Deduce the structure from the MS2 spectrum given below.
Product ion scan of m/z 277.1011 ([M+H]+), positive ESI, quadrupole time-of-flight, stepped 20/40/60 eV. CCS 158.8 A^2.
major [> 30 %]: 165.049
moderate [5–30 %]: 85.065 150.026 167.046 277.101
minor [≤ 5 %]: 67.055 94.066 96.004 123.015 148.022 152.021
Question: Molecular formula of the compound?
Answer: C14H16N2O2S
Question: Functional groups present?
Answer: benzene ring, thiazole
Question: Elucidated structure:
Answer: Cn1c(=NC(=O)C2CCOCC2)sc2ccccc21
